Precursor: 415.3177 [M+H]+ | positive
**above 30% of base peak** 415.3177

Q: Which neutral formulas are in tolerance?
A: C23H46N2S2 (+0.4 ppm), C23H38N6O (-0.7 ppm), C25H41F3O (-1.3 ppm), C28H40F2 (+1.5 ppm); 11 CHNOPSFCl formulas within 5 ppm
Q: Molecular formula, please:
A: C23H38N6O
Q: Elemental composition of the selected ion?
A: C23H39N6O+
Q: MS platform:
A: Orbitrap ID-X
Q: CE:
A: NCE 20%
